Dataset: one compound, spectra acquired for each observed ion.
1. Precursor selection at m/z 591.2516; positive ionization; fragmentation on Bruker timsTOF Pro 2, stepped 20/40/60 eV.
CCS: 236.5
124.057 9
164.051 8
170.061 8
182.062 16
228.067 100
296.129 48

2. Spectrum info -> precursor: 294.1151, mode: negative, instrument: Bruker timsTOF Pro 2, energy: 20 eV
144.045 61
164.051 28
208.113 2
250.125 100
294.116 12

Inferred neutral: 295.1222 from 591.2516 as [2M+H]+, 295.1224 from 294.1151 as [M-H]-
Q: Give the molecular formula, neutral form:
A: C15H18FNO4
Q: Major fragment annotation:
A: from the [M-H]- precursor, 250.125 C14H17FNO2-; 144.045 C9H6NO-
Q: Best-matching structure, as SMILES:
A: C1CCC(OCC(=O)Nc2ccc(CC(=O)O)c(F)c2)C1
